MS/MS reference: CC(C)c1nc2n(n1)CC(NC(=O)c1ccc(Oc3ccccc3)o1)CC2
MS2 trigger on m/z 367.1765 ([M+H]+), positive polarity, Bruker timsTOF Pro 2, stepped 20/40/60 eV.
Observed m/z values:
mz = np.array([367.178,187.040,164.119,131.050,207.125,77.039,148.088,182.130,103.055,149.095])
intensity = np.array([100,41,21,8,5,5,4,4,4,3])
CCS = 198.0
